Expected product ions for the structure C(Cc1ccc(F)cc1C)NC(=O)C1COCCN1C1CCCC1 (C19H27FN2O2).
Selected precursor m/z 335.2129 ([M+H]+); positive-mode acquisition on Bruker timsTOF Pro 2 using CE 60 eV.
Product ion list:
ProductMz	86.0611	115.0557	117.0708	137.0765	154.1235
Height	100	3	4	9	21
Ion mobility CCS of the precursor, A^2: 176.7
